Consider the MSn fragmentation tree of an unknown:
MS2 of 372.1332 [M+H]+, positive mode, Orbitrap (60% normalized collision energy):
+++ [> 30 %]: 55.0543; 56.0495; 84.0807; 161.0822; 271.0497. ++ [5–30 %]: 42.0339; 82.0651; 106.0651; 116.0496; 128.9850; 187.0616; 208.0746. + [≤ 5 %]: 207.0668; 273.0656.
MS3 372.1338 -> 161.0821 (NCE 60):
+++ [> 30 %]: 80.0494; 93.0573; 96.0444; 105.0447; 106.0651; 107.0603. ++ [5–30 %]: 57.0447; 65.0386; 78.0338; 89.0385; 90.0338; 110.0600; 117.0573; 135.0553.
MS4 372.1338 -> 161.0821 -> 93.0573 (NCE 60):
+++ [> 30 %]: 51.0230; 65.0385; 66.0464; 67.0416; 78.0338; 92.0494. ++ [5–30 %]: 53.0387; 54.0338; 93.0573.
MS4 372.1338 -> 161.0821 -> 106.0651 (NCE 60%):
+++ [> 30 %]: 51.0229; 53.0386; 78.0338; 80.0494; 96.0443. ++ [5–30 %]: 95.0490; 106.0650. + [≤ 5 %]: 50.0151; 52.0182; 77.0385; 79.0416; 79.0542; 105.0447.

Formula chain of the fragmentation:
C17H19ClN7O+ -(C9H10ClN3O)-> C8H9N4+ -(CHN3)-> C7H8N+
1. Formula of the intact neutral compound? C17H18ClN7O
2. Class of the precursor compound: Carboxylic acid derivatives
3. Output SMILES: O=C(Nc1cn[nH]c1-c1ccccn1)c1nn(C2CCNCC2)cc1Cl
